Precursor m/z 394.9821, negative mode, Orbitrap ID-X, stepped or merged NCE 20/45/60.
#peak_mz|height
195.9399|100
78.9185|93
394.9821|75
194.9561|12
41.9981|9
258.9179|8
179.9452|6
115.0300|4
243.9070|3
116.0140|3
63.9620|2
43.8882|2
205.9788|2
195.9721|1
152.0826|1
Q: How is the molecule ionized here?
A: [M-H]-
Q: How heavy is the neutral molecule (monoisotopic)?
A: 395.9892
Q: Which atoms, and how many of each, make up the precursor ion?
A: C14H12BrN4O3S-
Q: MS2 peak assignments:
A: 258.9179 C7H4BrN2O2S-; 78.9185 Br-; 41.9981 CNO-
Q: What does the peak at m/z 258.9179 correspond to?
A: C7H4BrN2O2S-
Q: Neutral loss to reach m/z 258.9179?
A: C7H8N2O
Q: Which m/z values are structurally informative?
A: 78.9185 = bromide, 41.9981 = cyanate
Q: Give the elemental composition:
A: C14H13BrN4O3S
Q: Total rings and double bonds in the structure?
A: 10
Q: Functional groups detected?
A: amide, nitrile, sulfonamide, benzene ring, pyrazole, aryl bromide
Q: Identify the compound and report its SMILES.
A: Cc1c(CC(=O)NS(=O)(=O)c2cc(Br)cc(C#N)c2)cnn1C
